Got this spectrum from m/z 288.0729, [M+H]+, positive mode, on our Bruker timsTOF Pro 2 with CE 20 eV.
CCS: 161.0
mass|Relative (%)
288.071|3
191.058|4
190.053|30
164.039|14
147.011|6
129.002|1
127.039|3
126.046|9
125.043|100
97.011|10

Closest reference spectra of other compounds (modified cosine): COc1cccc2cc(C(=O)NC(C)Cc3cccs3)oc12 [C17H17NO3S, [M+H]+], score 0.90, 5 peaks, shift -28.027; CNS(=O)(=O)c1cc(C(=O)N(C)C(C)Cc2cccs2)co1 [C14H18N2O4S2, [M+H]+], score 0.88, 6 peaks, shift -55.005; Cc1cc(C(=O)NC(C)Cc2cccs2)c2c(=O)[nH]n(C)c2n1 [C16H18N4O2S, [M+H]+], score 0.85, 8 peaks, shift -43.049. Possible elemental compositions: C11H17Cl2F2NO (+0.3 ppm), C12H17NO3S2 (+2.2 ppm), C9H10FN5O5 (-3.4 ppm), C14H16Cl2FN (+4.3 ppm), C9H15F2NO5S (+6.0 ppm); 36 CHNOPSFCl formulas within 10 ppm. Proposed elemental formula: C12H17NO3S2. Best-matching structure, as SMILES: CC(Cc1cccs1)NC(=O)C1CCS(=O)(=O)C1.
